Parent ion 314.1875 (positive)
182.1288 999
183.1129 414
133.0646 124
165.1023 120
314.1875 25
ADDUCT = [M+H]+
NEUTRAL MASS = 313.1790
FORMULA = C18H23N3O2
PRECURSOR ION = C18H24N3O2+
FRAGMENTS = 182.1288 C9H16N3O+; 165.1023 C9H13N2O+; 133.0646 C9H9O+
SMILES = CCC(CC)n1ccc(C(=O)NC2c3ccccc3CC2O)n1
INSTRUMENT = Orbitrap ID-X
COLLISION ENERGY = NCE 15%
